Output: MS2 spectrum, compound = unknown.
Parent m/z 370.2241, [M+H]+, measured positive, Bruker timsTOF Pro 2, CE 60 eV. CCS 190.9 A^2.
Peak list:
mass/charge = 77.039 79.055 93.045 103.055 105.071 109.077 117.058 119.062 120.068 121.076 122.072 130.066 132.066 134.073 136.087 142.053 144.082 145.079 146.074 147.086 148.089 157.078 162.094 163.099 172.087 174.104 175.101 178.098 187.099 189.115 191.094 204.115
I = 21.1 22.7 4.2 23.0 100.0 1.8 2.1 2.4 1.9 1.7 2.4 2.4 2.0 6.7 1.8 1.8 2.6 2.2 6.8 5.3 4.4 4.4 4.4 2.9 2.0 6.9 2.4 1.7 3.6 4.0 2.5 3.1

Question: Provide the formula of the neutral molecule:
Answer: C20H27N5O2
Question: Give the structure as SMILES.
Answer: COCc1cccc(CNC2CCN(c3nc(C(N)=O)nc(C)c3C)C2)c1
